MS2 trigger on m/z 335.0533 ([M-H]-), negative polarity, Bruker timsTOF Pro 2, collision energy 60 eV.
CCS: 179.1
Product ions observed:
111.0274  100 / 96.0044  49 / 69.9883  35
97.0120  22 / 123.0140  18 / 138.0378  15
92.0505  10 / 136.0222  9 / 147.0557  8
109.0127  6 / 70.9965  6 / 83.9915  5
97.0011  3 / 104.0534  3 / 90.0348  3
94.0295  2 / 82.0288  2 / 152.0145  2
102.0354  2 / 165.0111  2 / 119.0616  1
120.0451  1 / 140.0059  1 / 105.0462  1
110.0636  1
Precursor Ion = C15H15N2O3S2-
Fragments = 138.0378 C7H8NS-, 136.0222 C7H6NS-, 111.0274 C6H7S-, 97.0120 C5H5S-, 96.0044 C5H4S-
Formula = C15H16N2O3S2
Smiles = C(=O)(O)C1CCC(=O)N(CCc2cccs2)C1c1cscn1
